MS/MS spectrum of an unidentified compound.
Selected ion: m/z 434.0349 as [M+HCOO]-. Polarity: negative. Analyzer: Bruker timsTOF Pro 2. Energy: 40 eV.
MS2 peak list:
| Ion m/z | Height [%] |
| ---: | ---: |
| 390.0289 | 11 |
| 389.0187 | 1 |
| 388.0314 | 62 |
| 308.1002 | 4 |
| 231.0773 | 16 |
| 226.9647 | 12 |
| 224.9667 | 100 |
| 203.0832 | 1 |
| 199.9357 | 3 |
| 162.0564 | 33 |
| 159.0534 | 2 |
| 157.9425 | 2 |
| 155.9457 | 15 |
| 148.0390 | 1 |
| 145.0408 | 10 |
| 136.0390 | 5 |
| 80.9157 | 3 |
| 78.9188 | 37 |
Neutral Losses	CH2O2 (formic acid from the adduct) to 388.0314
Formula	C17H16BrN3O3
Smiles	c1ccc(O)cc1C(=O)N1CCN(C(=O)c2cncc(Br)c2)CC1
